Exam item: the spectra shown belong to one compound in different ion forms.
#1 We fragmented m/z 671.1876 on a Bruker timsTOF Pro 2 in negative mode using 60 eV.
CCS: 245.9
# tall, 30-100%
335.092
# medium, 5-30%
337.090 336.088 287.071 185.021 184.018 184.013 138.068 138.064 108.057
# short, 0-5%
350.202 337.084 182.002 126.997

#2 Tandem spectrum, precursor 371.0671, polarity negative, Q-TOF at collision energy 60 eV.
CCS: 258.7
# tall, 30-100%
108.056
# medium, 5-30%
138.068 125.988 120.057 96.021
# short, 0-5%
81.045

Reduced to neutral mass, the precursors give 336.0974 from 671.1876 as [2M-H]-, 336.0977 from 371.0671 as [M+Cl]-.
{"formula": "C15H17ClN4O3", "fragments": "from the [M+Cl]- precursor, 138.068 C6H8N3O-, 120.057 C6H6N3-, 108.056 C5H6N3-, 96.021 C3H2N3O-", "smiles": "n1cnc(C2OCCC2CNC(=O)c2ccc(OC)c(Cl)c2)[nH]1"}
